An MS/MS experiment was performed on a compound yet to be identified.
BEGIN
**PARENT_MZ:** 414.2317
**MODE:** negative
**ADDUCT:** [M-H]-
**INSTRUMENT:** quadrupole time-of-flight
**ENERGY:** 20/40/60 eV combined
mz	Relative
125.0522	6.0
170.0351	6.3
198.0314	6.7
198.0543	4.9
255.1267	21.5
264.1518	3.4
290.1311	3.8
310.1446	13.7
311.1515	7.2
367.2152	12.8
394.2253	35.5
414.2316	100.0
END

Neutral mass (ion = [M-H]-): 414.2317 + 1.0073 = 415.2390 Da.
A 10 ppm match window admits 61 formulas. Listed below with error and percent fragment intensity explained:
C17H33F4N5S -0.7 ppm, 82%
C22H30FN5O2 +1.5 ppm, 100%
C21H35ClFN3O2 -2.9 ppm, 82%
C17H31ClFN9 +3.6 ppm, 82%
Formula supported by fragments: C22H30FN5O2, +1.5 ppm, RDBE 10.
Subformula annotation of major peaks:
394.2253 C22H28N5O2-, loss of hydrogen fluoride (FH)
367.2152 C21H27N4O2-, loss of CH2FN
311.1515 C17H19N4O2-, loss of C5H10FN
290.1311 C15H17FN3O2-, loss of C7H12N2
264.1518 C14H19FN3O-, loss of C8H10N2O
125.0522 C6H6FN2-, loss of C16H23N3O2
Substructure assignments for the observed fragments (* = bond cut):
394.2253 *c1ccc(NC(=O)CN2CCCCC2C)cc1NC(=O)c1cnn(CC(C)C)c1
290.1311 *C(=O)Nc1cc(NC(=O)CN2CCCCC2C)ccc1F
264.1518 *Nc1cc(NC(=O)CN2CCCCC2C)ccc1F
125.0522 *Nc1ccc(F)c(N*)c1
Result: N-{2-fluoro-5-[2-(2-methylpiperidin-1-yl)acetamido]phenyl}-1-(2-methylpropyl)-1H-pyrazole-4-carboxamide | C22H30FN5O2 | C1CCCC(C)N1CC(=O)Nc1ccc(F)c(NC(=O)c2cnn(CC(C)C)c2)c1
